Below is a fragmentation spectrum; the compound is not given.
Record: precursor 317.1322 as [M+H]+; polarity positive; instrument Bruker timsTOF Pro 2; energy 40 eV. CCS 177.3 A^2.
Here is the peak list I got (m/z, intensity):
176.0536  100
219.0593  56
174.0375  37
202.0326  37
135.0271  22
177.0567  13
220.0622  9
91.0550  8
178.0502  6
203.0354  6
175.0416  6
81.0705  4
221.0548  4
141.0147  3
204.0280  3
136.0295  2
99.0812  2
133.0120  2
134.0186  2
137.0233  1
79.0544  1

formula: C17H20N2O2S
smiles: N(C(=O)c1cccc(-c2csc(C)n2)c1)C1(C)CCOCC1
name: 3-(2-methyl-1,3-thiazol-4-yl)-N-(4-methyloxan-4-yl)benzamide
